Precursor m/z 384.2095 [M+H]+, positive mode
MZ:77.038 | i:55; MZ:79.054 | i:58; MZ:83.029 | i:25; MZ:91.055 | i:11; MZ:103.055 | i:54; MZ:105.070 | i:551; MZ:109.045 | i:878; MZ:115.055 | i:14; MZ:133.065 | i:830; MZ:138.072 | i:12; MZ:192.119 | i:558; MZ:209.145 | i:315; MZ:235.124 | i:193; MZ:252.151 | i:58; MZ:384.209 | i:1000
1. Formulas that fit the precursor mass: C22H26FN3O2 (+3.4 ppm), C14H30FN5O4S (+5.1 ppm), C16H31F2N3O3S (-8.3 ppm), C14H25F4N7O (-9.0 ppm); 52 CHNOPSFCl formulas within 10 ppm
2. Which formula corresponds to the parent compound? C22H26FN3O2
3. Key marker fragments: 109.045 = fluorobenzyl, 77.038 = phenyl
4. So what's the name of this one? 1-(3,4-dihydro-2H-1-benzopyran-4-yl)-3-{1-[(2-fluorophenyl)methyl]piperidin-4-yl}urea
5. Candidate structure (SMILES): O=C(NC1CCN(Cc2ccccc2F)CC1)NC1CCOc2ccccc21
6. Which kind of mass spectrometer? Bruker timsTOF Pro 2
7. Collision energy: stepped 20/40/60 eV
8. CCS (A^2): 191.8
